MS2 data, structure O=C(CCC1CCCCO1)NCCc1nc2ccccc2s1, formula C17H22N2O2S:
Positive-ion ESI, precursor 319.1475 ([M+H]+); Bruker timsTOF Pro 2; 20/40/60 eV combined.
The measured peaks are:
above 30% of base peak | 162.0379 [C9H8NS+], 319.1479 [C17H23N2O2S+], 141.0917 [C8H13O2+]
5-30% | 109.0116, 150.0380 [C8H8NS+], 158.1186 [C8H16NO2+], 123.0812 [C8H11O+], 81.0711 [C6H9+], 95.0865 [C7H11+], 97.0657 [C6H9O+]
below 5% | 179.0648 [C9H11N2S+], 85.0293 [C4H5O2+]
Ion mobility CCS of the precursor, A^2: 176.5
